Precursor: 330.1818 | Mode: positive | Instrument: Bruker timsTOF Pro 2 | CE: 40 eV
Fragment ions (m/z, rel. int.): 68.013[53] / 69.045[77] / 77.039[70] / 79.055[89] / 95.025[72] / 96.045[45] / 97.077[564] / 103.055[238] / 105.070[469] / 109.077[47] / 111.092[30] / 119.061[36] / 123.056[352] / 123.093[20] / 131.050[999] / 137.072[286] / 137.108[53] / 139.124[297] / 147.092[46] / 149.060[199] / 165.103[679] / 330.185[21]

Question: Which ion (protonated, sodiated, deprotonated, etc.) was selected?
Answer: [M+H]+
Question: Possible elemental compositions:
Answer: C18H23N3O3 (+1.8 ppm), C13H24ClN7O (+4.4 ppm), C9H28N7O2PS (-5.3 ppm), C13H29F2N3S2 (-7.8 ppm), C12H28ClN3O5 (+8.4 ppm); 36 CHNOPSFCl formulas within 10 ppm
Question: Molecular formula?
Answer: C18H23N3O3
Question: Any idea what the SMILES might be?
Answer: CCn1cc(C(=O)NCCc2ccc(C(=O)O)cc2)c(C(C)C)n1
